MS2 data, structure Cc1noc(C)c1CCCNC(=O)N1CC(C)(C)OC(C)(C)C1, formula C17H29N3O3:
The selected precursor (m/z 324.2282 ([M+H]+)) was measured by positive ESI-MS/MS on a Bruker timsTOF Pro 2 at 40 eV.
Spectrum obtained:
67.054 <2> C5H7+
69.070 <3> C5H9+
70.065 <15> C4H8N+
82.065 <4> C5H8N+
84.081 <3> C5H10N+
96.081 <3> C6H10N+
109.101 <7> C8H13+
111.104 <4> C7H13N+
126.128 <100> C8H16N+
181.098 <3> C9H13N2O2+
Collision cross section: 172.6
